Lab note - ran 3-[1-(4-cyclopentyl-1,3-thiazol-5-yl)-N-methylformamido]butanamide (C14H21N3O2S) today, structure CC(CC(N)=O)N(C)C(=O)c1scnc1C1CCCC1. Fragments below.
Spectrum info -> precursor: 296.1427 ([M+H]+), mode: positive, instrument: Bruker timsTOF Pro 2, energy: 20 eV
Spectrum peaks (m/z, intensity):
picco 162.038 int. 4, picco 180.049 int. 100, picco 182.045 int. 6, picco 211.090 int. 23, picco 237.106 int. 36, picco 279.116 int. 61, picco 281.116 int. 5, picco 296.143 int. 29
CCS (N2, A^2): 167.0
